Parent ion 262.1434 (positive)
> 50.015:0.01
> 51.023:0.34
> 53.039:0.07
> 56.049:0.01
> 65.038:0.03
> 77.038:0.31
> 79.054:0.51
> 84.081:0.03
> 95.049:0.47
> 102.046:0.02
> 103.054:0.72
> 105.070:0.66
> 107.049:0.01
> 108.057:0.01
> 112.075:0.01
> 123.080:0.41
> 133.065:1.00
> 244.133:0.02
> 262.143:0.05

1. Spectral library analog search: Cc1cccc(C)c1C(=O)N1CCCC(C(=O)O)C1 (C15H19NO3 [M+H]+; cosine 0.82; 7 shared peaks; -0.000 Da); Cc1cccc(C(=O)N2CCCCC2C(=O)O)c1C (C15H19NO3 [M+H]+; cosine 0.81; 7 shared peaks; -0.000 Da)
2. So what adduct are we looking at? [M+H]+
3. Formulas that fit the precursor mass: C15H19NO3 (-1.4 ppm), C10H20ClN5O (+1.9 ppm), C10H19F4NO2 (+3.6 ppm), C8H19N7OS (-4.0 ppm); 7 CHNOPSFCl formulas within 5 ppm
4. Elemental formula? C15H19NO3
5. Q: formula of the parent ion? C15H20NO3+
6. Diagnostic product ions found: 84.081 = tetrahydropyridinium (piperidine type); 77.038 = phenyl
7. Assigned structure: Cc1cc(C)cc(C(=O)N2CCCC(C(=O)O)C2)c1
8. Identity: 1-(3,5-dimethylbenzoyl)piperidine-3-carboxylic acid
9. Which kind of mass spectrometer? Orbitrap ID-X, MSn scans merged into one pseudo-MS2
10. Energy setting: merged NCE 20/30/40/60
